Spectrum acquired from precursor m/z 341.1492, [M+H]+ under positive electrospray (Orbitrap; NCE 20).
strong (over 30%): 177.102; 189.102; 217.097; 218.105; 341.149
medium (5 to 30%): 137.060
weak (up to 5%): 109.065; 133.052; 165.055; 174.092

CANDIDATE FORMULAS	C19H20N2O4 (-1.1 ppm), C11H22ClFN6O3 (-2.0 ppm), C14H20F4N2O3 (+2.7 ppm); 30 CHNOPSFCl formulas within 5 ppm
FORMULA	C19H20N2O4
FRAGMENTS	218.105 C12H14N2O2+; 189.102 C11H13N2O+; 177.102 C10H13N2O+
SMILES	O(CC(=O)Nc1ccc(N2CCCC2=O)cc1)c1ccc(OC)cc1
